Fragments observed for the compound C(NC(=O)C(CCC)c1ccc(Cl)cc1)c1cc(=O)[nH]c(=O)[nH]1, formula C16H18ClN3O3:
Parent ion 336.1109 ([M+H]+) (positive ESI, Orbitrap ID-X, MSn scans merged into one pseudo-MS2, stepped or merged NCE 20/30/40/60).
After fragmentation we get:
>30%:
125.0151	142.0609
5-30%:
63.0229	89.0385	97.0395	98.9995	167.0621
